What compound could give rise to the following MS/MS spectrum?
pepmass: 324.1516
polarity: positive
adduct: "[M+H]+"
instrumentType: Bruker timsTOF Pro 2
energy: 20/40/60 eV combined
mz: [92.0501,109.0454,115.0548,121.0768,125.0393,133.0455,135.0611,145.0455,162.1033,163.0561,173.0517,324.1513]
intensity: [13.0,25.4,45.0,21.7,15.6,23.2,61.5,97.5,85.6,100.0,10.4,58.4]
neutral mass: 323.1434
precursor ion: C19H19FN3O+
fragments: 163.0561 C10H8FO+, 145.0455 C10H6F+, 135.0611 C9H8F+, 133.0455 C9H6F+, 109.0454 C7H6F+
diagnostic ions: 109.0454 = fluorobenzyl
formula: C19H18FN3O
smiles: C(=O)(C1CC1c1cccc(F)c1)N(CCC#N)Cc1ccccn1
